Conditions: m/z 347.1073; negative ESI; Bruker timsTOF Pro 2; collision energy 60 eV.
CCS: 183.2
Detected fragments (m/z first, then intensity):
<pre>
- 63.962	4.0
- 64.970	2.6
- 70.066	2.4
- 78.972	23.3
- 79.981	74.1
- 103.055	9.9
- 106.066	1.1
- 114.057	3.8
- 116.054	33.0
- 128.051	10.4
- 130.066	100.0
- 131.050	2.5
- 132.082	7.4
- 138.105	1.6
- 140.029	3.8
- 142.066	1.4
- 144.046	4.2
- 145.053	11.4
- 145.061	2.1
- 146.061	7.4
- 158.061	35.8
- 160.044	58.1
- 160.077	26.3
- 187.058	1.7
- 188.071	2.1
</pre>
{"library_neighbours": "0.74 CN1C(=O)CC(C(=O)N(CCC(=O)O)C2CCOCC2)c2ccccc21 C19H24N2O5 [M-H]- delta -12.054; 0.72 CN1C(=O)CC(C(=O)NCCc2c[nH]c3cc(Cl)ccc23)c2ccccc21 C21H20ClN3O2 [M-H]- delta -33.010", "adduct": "[M-H]-", "formula": "C17H20N2O4S", "groups": "carboxylic acid; amide; lactam; thioether; benzene ring", "smiles": "CN1C(=O)CC(C(=O)NC2(C(=O)O)CCSCC2)c2ccccc21", "name": "4-(1-methyl-2-oxo-1,2,3,4-tetrahydroquinoline-4-amido)thiane-4-carboxylic acid"}
